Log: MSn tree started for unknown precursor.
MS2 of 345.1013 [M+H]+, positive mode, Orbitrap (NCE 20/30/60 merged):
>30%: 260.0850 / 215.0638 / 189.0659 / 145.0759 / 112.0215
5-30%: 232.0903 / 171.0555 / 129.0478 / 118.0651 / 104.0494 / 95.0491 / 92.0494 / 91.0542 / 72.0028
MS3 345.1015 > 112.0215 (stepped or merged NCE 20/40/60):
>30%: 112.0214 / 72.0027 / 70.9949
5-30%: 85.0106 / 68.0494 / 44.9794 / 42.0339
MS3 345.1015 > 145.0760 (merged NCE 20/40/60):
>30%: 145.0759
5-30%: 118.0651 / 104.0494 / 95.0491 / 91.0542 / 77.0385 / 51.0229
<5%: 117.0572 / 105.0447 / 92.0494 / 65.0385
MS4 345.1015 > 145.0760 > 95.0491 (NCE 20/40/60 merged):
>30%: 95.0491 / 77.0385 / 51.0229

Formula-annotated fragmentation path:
C16H17N4O3S+ -(C11H11N3O3)-> C5H6NS+
C16H17N4O3S+ -(C7H8N2O3S)-> C9H9N2+
1. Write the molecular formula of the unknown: C16H16N4O3S
2. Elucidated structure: Cc1csc(CNC(=O)C2CC(C(=O)O)=NN2c2ccccc2)n1
